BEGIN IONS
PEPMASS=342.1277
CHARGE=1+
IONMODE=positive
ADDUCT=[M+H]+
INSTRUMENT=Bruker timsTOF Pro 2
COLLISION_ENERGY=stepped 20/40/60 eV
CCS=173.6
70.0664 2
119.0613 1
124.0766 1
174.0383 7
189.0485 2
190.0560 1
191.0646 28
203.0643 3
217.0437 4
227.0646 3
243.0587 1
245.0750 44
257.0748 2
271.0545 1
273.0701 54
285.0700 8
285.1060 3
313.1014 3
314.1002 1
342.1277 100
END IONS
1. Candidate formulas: C9H21FN7O2PS (+1.5 ppm), C18H19N3O2S (+1.8 ppm), C7H19ClF3N7O3 (+4.2 ppm), C14H25ClFNO3S (-6.9 ppm); 64 CHNOPSFCl formulas within 10 ppm
2. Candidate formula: C18H19N3O2S
3. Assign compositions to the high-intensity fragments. 273.0701 C14H13N2O2S+, 245.0750 C13H13N2OS+, 191.0646 C10H11N2S+
4. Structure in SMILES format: Cc1csc(-c2cccc(NC(=O)C3CC(=O)N(C4CC4)C3)c2)n1
5. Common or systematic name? 1-cyclopropyl-N-[3-(4-methyl-1,3-thiazol-2-yl)phenyl]-5-oxopyrrolidine-3-carboxamide
